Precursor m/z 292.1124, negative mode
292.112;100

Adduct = [M-H]-
Candidate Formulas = C14H19N3O2S (-0.4 ppm), C12H21FNO4P (+1.5 ppm), C11H17F2N3O4 (+3.3 ppm), C9H19F4N3OS (+4.0 ppm), C11H20FN3O3S (-4.3 ppm); 12 CHNOPSFCl formulas within 5 ppm
Formula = C14H19N3O2S
Instrument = Orbitrap ID-X
Collision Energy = NCE 20
